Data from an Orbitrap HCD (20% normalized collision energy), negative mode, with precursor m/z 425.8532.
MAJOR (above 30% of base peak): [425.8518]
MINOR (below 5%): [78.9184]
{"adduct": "[M-H]-", "formula": "C15H8Br2ClNO2", "smiles": "O=C1Nc2ccc(Cl)cc2C1=Cc1cc(Br)c(O)c(Br)c1"}
